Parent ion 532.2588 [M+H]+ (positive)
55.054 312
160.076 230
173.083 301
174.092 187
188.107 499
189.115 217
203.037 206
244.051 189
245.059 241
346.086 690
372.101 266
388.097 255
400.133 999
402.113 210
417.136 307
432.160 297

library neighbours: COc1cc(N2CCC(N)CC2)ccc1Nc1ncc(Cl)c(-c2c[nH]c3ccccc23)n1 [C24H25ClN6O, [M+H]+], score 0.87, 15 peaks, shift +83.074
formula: C29H34ClN7O
class: Piperidines / Phenylpiperidines
groups: methoxy, tertiary amine, aniline nitrogen, benzene ring, indole, piperidine, piperazine
name: HG-14-10-04
smiles: COc1cc(N2CCC(N3CCN(C)CC3)CC2)ccc1Nc1ncc(Cl)c(-c2c[nH]c3ccccc23)n1
instrument: Orbitrap ID-X
collision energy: NCE 60%
